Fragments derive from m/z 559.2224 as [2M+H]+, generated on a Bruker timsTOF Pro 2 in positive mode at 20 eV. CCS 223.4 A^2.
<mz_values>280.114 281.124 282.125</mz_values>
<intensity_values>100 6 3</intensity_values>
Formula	C15H15F2NO2
